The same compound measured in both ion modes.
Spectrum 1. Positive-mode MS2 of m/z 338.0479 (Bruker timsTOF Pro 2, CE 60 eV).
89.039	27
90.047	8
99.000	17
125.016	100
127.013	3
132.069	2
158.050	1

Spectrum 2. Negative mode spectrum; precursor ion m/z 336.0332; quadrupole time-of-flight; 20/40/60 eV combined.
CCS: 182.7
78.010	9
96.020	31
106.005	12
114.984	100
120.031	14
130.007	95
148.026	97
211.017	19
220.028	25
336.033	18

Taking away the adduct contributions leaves 337.0406 from 338.0479 as [M+H]+; 337.0405 from 336.0332 as [M-H]-.
{"formula": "C13H12ClN5O2S", "fragments": "from the [M-H]- precursor, 211.017 C6H5N5O2S-; 148.026 C5H2N5O-; 130.007 C3H4N3OS-; 120.031 C4H2N5-; 78.010 C3N3-", "smiles": "c1ccc(Cc2noc(Cn3cnnc3S(C)=O)n2)cc1Cl"}
